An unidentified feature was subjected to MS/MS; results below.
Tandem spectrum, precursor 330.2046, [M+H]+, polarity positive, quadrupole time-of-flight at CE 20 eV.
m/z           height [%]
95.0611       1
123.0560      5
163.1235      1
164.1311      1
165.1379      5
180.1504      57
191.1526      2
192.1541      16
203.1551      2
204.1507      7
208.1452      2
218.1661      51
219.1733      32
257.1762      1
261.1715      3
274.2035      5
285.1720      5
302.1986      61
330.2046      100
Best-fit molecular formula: C16H23N7O
Putative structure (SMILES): CC(C)c1cc(N2CC(n3cc(C(N)=O)nn3)C2)nc(C(C)C)n1
